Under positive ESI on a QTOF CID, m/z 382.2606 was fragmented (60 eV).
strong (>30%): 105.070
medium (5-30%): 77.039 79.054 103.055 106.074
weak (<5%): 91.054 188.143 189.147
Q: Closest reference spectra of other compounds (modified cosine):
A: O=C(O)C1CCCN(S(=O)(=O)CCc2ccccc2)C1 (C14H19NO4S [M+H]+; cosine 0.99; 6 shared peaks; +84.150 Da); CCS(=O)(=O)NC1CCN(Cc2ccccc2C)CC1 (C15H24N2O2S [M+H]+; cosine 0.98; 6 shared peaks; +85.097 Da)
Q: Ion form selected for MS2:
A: [M+H]+
Q: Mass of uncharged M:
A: 381.2529
Q: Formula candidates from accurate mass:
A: C22H31N5O (+1.2 ppm), C20H36N3O2P (-3.1 ppm), C18H39NO5S (-4.1 ppm), C16H33F2N5O3 (-4.8 ppm), C20H41Cl2NO (-8.4 ppm); 23 CHNOPSFCl formulas within 10 ppm
Q: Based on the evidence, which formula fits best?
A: C22H31N5O
Q: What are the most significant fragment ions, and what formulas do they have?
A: 105.070 C8H9+, 103.055 C8H7+, 79.054 C6H7+
Q: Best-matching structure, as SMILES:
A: Cn1cc(C2NC(=O)CCC2NC2CCN(CCc3ccccc3)CC2)cn1
